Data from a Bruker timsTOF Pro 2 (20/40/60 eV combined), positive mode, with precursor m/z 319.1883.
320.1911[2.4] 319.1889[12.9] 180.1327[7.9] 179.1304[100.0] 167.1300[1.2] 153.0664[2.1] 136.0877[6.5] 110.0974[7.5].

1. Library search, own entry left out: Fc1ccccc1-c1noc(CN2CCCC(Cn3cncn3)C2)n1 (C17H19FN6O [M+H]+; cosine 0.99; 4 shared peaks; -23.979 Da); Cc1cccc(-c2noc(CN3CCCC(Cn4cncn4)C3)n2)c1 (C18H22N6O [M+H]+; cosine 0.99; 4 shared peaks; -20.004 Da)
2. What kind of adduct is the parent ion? [M+H]+
3. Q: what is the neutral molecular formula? C15H22N6O2
4. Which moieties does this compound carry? amide, tertiary amine, piperidine
5. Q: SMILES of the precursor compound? Cc1cc(NC(=O)CCN2CCCC(Cn3cncn3)C2)no1
